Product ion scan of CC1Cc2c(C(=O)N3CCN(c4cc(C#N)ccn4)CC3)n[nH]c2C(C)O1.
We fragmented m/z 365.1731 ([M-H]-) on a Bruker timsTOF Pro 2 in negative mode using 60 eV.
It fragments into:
#1 80.049=3 (C5H6N-)
#2 91.029=49 (C5H3N2-)
#3 107.060=71 (C6H7N2-)
#4 117.046=9 (C7H5N2-)
#5 118.041=100 (C6H4N3-)
#6 119.024=7 (C6H3N2O-)
#7 156.056=3 (C9H6N3-)
#8 176.083=16 (C9H10N3O-)
Ion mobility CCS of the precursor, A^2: 199.3
